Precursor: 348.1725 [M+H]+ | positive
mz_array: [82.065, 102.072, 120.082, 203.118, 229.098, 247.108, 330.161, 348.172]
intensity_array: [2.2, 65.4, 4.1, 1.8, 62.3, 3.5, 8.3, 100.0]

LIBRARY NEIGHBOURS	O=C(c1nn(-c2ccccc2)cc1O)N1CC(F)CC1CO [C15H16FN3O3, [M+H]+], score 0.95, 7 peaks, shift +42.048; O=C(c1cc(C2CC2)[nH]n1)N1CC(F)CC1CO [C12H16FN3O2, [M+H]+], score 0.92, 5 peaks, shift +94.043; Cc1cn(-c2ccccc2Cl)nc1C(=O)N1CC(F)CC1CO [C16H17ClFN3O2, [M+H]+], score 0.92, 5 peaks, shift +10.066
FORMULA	C18H22FN3O3
PRECURSOR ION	C18H23FN3O3+
GROUPS	amide, alcohol, benzene ring, pyrrolidine, pyrazole
NAME	3-[(2S,4S)-4-fluoro-2-(hydroxymethyl)pyrrolidine-1-carbonyl]-1-[3-(propan-2-yl)phenyl]-1H-pyrazol-4-ol
SMILES	CC(C)c1cccc(-n2cc(O)c(C(=O)N3CC(F)CC3CO)n2)c1
INSTRUMENT	Bruker timsTOF Pro 2
COLLISION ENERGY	20 eV
CCS	187.3
